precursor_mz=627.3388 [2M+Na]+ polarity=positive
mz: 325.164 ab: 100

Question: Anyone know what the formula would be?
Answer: C16H22N4O2
Question: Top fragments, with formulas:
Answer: 325.164 C16H22N4NaO2+
Question: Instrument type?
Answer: Bruker timsTOF Pro 2
Question: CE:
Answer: 40 eV
Question: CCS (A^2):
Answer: 245.4
